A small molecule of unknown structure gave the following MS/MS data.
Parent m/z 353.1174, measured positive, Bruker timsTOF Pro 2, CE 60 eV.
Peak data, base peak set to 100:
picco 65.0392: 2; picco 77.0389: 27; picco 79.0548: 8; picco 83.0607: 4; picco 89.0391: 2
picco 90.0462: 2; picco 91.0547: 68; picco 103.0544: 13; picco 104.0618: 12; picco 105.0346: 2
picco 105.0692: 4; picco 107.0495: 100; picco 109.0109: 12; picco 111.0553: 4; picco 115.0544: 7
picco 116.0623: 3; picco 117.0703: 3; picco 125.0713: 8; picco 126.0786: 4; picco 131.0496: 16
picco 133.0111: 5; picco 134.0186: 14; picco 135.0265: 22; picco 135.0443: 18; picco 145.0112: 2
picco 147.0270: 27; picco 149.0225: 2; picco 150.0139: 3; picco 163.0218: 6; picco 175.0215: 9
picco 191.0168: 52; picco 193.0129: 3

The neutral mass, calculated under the [M+H]+ assumption, is 353.1174 - 1.0073 = 352.1101 Da.
Candidates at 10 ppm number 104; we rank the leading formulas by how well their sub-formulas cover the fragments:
C16H20N2O5S +2.4 ppm, 98%
C9H18ClFN10S -2.3 ppm, 96%
C14H14F2N6O3 +1.6 ppm, 95%
C17H16N6OS -1.4 ppm, 87%
C11H15F3N6O4 -1.6 ppm, 86%
Scoring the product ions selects C16H20N2O5S (mass error +2.4 ppm, RDBE 8).
Fragment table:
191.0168 C10H7O2S+, loss of C6H14N2O3
135.0265 C8H7S+, loss of C8H14N2O5
131.0496 C9H7O+, loss of C7H14N2O4S
91.0547 C7H7+, loss of C9H14N2O5S; benzyl/tropylium
77.0389 C6H5+, loss of C10H16N2O5S; phenyl
Result: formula C16H20N2O5S, SMILES CN(c1c(C)noc1C)S(=O)(=O)c1cc(C(=O)O)ccc1C(C)C
